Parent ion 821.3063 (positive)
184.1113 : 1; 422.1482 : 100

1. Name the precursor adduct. [2M+Na]+
2. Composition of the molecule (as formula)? C24H21N3O3
3. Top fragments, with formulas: 422.1482 C24H21N3NaO3+
4. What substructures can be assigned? lactam, phenol, benzene ring, furan, pyrazole
5. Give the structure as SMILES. CCc1ccc(C2c3c(-c4ccccc4O)n[nH]c3C(=O)N2Cc2ccco2)cc1
6. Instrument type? Bruker timsTOF Pro 2
7. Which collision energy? 40 eV
8. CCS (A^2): 276.7
